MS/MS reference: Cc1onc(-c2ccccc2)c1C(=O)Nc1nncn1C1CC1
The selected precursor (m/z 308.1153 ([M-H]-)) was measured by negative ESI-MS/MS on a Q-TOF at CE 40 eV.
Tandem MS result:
77.0402 3 C6H5-
82.0312 79 C4H4NO-
83.0361 43 C2H3N4-
103.0548 31
109.0166 32 C3HN4O-
115.0434 59 C8H5N-
116.0510 100 C8H6N-
137.0352 3
149.0471 7 C6H5N4O-
149.0574 4
158.0609 79 C10H8NO-
178.0618 6
183.0540 7
184.0416 4 C11H6NO2-
226.0629 60
